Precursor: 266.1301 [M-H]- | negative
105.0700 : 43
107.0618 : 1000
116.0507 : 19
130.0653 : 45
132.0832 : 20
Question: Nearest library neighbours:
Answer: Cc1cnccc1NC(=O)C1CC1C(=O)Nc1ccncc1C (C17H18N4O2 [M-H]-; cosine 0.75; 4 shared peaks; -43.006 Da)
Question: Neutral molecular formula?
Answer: C16H17N3O
Question: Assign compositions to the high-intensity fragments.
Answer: 130.0653 C9H8N-, 107.0618 C6H7N2-, 105.0700 C8H9-
Question: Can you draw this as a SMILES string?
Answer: Cc1cnccc1NC(=O)N1CCc2ccccc2C1
Question: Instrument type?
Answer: Bruker timsTOF Pro 2
Question: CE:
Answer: 40 eV
Question: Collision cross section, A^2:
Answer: 167.4
